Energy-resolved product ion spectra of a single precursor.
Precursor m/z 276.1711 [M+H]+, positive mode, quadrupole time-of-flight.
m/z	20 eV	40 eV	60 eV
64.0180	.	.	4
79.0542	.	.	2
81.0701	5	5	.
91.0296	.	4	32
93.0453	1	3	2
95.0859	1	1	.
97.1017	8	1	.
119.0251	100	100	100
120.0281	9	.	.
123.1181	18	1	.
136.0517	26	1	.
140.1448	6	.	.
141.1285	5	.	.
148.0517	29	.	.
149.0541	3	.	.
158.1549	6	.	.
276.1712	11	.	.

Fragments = 148.0517 C7H6N3O+; 136.0517 C6H6N3O+; 123.1181 C9H15+; 119.0251 C6H3N2O+; 91.0296 C5H3N2+
Formula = C15H21N3O2
Name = N-{[(2S,3R)-2-tert-butyloxolan-3-yl]methyl}-5-cyano-1H-pyrrole-3-carboxamide
Smiles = CC(C)(C)C1OCCC1CNC(=O)c1c[nH]c(C#N)c1
